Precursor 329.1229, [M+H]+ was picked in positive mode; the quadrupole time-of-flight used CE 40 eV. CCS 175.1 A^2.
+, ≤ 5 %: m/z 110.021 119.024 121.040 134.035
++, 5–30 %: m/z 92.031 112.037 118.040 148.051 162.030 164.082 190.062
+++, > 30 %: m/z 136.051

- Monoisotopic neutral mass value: 328.1147
- Report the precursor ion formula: C14H16F3N4O2+
- Anyone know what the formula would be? C14H15F3N4O2
- Structure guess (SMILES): CCOc1ncccc1-c1noc(C2CN(CC(F)(F)F)C2)n1
